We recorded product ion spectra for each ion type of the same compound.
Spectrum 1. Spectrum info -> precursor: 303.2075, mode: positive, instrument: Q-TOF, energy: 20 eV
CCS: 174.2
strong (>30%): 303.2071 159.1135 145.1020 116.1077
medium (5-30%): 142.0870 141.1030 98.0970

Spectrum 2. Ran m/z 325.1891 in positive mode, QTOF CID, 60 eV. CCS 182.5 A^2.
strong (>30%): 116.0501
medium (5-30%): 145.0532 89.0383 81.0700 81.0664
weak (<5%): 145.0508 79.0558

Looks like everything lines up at 302.2002 from 303.2075 as [M+H]+; 302.1999 from 325.1891 as [M+Na]+ neutral.
Provide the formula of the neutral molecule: C18H26N2O2
For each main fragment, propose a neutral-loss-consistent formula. from the [M+Na]+ precursor, 145.0532 C9H7NO+, 116.0501 C8H6N+, 89.0383 C7H5+, 81.0700 C6H9+, 79.0558 C6H7+
Top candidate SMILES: CC(O)C1CCN(C(=O)NC2CCCCc3ccccc32)C1
